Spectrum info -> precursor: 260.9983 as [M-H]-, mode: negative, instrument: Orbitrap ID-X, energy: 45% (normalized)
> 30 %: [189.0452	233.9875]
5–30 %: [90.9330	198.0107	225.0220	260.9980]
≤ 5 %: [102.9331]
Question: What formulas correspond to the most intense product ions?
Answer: 233.9875 C12H6Cl2N-, 225.0220 C13H6ClN2-, 198.0107 C12H5ClN-, 189.0452 C13H5N2-
Question: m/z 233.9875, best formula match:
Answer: C12H6Cl2N-
Question: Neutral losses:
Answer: CHN (hydrogen cyanide) to 233.9875, ClH (hydrogen chloride) to 225.0220
Question: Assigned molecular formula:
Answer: C13H8Cl2N2
Question: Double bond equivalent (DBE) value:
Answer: 10
Question: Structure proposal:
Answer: N#CC(=Cc1ccc[nH]1)c1ccc(Cl)c(Cl)c1
Question: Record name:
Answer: ANI-7
